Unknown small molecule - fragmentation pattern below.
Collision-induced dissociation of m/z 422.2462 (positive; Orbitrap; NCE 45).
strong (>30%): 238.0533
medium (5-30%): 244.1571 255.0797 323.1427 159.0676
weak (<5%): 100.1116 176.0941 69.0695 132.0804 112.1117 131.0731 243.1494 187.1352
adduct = [M+H]+
precursor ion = C22H36N3O3S+
formula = C22H35N3O3S
groups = amide, tertiary amine, aniline nitrogen, sulfonamide, benzene ring, piperidine
smiles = CC1CCN(C(CNC(=O)c2ccc3c(c2)CCCN3S(C)(=O)=O)C(C)C)CC1
